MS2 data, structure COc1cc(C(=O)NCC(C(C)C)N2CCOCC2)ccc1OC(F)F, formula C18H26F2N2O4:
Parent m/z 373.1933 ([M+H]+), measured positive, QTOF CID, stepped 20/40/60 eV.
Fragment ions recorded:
77.039:43[C6H5+] 79.054:24[C6H7+] 100.076:26[C5H10NO+] 123.044:43[C7H7O2+] 151.040:374 155.051:48 173.042:33[C8H7F2O2+] 175.057:29[C8H9F2O2+] 201.037:999[C9H7F2O3+] 218.063:86[C9H10F2NO3+] 286.125:367[C14H18F2NO3+] 373.194:546[C18H27F2N2O4+]
